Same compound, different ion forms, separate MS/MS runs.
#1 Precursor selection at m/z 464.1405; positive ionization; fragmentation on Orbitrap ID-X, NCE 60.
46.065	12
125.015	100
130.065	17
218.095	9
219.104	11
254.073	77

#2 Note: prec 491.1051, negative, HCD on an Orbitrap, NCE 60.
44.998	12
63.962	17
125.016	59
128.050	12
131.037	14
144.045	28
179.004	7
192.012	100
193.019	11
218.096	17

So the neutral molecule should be 446.1067 from 464.1405 as [M+NH4]+; 446.1069 from 491.1051 as [M+HCOO]-.
Formula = C22H23ClN2O4S
Fragments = from the [M+HCOO]- precursor, 192.012 C9H6NO2S-; 128.050 C9H6N-; 63.962 O2S-
Smiles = c1cccc2c1c(S(=O)(=O)Cc1ccccc1Cl)cn2CC(=O)NCC1CCCO1
